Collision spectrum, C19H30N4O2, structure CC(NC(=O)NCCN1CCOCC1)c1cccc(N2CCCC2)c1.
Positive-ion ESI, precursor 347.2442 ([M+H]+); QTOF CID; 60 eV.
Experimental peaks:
{"msms": {"70.0653": 9, "84.0809": 5, "87.0555": 16, "103.0543": 7, "105.0704": 12, "114.0918": 48, "117.0578": 7, "118.0653": 7, "130.0658": 12, "131.0723": 9, "132.0813": 30, "144.0813": 7, "145.0881": 7, "146.0973": 10, "147.1043": 6, "157.0972": 8, "158.0984": 6, "159.1044": 6, "172.1131": 71, "174.1286": 100}}
